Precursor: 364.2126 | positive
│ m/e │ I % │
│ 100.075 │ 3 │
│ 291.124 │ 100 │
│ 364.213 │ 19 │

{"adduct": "[M+H]+", "formula": "C21H25N5O", "fragments": "291.124 C17H15N4O+", "smiles": "CCN(CC)C(=O)c1ccc(NCc2ccc(-n3cncn3)c(C)c2)cc1", "name": "N,N-diethyl-4-({[3-methyl-4-(1H-1,2,4-triazol-1-yl)phenyl]methyl}amino)benzamide", "instrument": "Orbitrap ID-X", "collision_energy": "NCE 20%"}
